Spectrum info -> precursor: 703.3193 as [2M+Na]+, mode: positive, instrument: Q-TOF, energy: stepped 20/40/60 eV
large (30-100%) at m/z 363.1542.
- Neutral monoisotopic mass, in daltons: 340.1648
- MolecularFormula: C17H20N6O2
- Which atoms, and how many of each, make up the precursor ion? C34H40N12NaO4+
